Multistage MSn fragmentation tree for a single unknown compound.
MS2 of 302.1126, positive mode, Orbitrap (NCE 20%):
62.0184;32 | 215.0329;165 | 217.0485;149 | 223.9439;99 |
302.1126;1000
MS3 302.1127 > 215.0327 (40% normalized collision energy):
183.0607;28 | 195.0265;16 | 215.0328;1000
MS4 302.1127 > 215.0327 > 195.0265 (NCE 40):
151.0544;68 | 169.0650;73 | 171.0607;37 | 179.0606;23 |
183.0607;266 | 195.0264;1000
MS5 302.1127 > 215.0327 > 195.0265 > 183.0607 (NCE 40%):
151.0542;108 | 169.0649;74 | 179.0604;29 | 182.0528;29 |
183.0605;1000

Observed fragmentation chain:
C16H17FN3S+ -(C3H9N3)-> C13H8FS+ -(FH)-> C13H7S+
1. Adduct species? [M+H]+
2. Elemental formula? C16H16FN3S
3. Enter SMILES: Fc1ccc(Sc2ccccc2CNC2=NCCN2)cc1
